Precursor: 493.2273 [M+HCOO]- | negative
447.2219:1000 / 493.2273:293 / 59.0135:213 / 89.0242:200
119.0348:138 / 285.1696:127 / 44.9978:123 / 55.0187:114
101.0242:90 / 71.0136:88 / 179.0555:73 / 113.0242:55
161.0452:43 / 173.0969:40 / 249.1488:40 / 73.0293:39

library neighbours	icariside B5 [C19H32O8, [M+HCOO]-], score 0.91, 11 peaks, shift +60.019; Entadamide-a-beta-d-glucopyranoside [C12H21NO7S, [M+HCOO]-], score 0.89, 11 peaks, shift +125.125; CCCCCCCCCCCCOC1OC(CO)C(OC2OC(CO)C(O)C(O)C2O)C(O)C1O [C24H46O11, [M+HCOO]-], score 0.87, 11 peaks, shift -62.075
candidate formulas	C28H33ClN2O (+2.1 ppm), C20H37ClF4N2S (-2.5 ppm), C21H36O10 (-3.9 ppm); 72 CHNOPSFCl formulas within 5 ppm
formula	C21H36O10
fragments	447.2219 C21H35O10-, 285.1696 C15H25O5-, 119.0348 C4H7O4-, 89.0242 C3H5O3-, 59.0135 C2H3O2-
neutral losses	CH2O2 (formic acid from the adduct) to 447.2219
diagnostic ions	113.0242 = hexuronic-acid or hexose ring fragment, 59.0135 = acetate or sugar cross-ring ion
np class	Terpenoids; Sesquiterpenoids; Guaiane sesquiterpenoids
smiles	CC(C)(OC1OC(CO)C(O)C(O)C1O)C1CCC(O)(CO)C2CC(=O)C(C)(O)C2C1
name	Atractyloside A
reported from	Atractylodes lancea, Atractylodes japonica and 1 more
instrument	Orbitrap ID-X, MSn scans merged into one pseudo-MS2
collision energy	NCE 20/30/40/60 merged
